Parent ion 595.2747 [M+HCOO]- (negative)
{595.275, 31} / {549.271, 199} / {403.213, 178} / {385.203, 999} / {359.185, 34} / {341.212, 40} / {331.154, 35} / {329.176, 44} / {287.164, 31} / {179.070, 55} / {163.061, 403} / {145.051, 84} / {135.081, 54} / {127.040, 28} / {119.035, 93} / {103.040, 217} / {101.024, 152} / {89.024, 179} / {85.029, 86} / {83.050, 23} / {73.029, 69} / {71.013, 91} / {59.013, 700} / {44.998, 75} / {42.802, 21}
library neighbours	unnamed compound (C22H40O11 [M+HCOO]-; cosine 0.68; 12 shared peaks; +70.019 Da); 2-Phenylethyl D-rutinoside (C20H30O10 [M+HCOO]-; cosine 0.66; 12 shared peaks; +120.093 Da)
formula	C29H42O10
diagnostic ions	59.013 = acetate or sugar cross-ring ion
class	Lipids and lipid-like molecules / Steroids and steroid derivatives
smiles	CC1OC(OC2CCC3(C=O)C4CCC5(C)C(C6=CC(=O)OC6)CCC5(O)C4CCC3(O)C2)C(O)C(O)C1O
name	Convallatoxin
reported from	Convallaria majalis, Antiaris toxicaria, Streblus asper, Convallaria keiskei
instrument	Orbitrap ID-X
collision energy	NCE 20/30/60 merged
